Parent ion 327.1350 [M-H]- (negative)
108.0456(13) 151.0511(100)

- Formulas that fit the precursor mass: C18H20N2O4 (-0.1 ppm), C18H21ClN4 (-9.7 ppm), C11H20ClF3N6 (+10.0 ppm); 53 CHNOPSFCl formulas within 10 ppm
- What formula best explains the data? C18H20N2O4
- Annotated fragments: 151.0511 C7H7N2O2-; 108.0456 C6H6NO-
- Predicted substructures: carboxylic acid, amide, benzene ring, pyridine
- What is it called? 2-{[(1-methyl-6-oxo-1,6-dihydropyridin-2-yl)formamido]methyl}-2-phenylbutanoic acid
- Compound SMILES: CCC(CNC(=O)c1cccc(=O)n1C)(C(=O)O)c1ccccc1
- MS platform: Bruker timsTOF Pro 2
- Collision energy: 20/40/60 eV combined
- Collision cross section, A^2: 246.9
